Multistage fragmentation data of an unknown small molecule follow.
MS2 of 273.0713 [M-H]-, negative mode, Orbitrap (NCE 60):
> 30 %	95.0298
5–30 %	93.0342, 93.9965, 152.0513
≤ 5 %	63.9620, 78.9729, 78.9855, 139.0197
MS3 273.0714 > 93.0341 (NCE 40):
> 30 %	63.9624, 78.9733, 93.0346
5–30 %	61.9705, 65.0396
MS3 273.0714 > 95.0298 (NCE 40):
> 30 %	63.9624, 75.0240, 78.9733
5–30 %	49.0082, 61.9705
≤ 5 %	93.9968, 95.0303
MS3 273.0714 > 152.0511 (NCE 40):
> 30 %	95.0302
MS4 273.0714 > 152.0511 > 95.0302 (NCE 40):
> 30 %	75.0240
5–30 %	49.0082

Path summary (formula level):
C11H14FN2O3S- -(C5H10N2O3S)-> C6H4F-
Formula	C11H15FN2O3S
Smiles	CS(=O)(=O)NCCN(C)C(=O)c1ccc(F)cc1
